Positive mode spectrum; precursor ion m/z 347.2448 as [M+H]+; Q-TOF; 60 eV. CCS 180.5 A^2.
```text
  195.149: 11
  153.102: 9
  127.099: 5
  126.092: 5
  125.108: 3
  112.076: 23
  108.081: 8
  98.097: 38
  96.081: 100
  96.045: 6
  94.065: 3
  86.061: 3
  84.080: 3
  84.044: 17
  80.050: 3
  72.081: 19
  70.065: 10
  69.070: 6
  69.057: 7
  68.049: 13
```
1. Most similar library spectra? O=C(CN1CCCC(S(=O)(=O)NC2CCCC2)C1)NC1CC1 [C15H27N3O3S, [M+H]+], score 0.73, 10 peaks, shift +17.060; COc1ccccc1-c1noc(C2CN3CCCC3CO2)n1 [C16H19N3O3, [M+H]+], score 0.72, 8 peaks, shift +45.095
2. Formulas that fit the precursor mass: C16H31FN4O3 (-1.4 ppm), C19H30N4O2 (+1.9 ppm), C19H38OS2 (+3.2 ppm), C14H28F2N8 (-8.6 ppm); 18 CHNOPSFCl formulas within 10 ppm
3. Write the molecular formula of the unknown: C19H30N4O2
4. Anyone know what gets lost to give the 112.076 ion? C13H21N3O
5. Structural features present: lactam, tertiary amine, pyridine, pyrrolidine
6. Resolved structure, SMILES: CC(C)N1CCC(N2CCC(Oc3ccnc(CN(C)C)c3)C2)C1=O
